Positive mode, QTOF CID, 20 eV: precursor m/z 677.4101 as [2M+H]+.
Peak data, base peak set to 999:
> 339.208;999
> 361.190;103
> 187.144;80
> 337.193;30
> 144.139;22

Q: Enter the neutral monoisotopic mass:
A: 338.2006
Q: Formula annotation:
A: C18H27FN2O3
Q: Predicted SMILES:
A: COc1cccc(F)c1C(C)NC(=O)NCC1CCOC1C(C)C
